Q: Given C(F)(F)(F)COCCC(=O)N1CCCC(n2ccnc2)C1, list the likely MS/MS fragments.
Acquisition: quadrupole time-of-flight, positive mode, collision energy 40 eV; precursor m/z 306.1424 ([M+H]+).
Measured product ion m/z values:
major, over 30% | 84.0817 [C5H10N+]
moderate, 5 to 30% | 238.1059 [C10H15F3NO2+],138.0923,113.0217 [C3H4F3O+],110.0608
minor, up to 5% | 155.0325 [C5H6F3O2+],82.0663 [C5H8N+]
CCS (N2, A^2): 158.5
